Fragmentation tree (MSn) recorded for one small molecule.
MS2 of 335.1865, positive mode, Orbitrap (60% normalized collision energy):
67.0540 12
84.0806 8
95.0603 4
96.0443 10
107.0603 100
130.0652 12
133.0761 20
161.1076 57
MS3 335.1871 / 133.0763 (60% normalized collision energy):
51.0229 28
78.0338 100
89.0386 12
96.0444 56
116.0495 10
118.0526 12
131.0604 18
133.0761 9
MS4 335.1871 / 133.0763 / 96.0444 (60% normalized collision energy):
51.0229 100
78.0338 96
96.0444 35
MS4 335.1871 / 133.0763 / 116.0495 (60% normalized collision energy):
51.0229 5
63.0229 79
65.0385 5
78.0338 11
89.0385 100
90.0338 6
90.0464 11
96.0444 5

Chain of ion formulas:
C20H23N4O+, minus C12H14N2O gives C8H9N2+, minus H3N gives C8H6N+
adduct: [M+H]+
formula: C20H22N4O
name: 3-(4-cyanophenyl)-N-((1-(pyridin-2-yl)pyrrolidin-2-yl)methyl)propanamide
smiles: C(#N)c1ccc(CCC(=O)NCC2CCCN2c2ccccn2)cc1
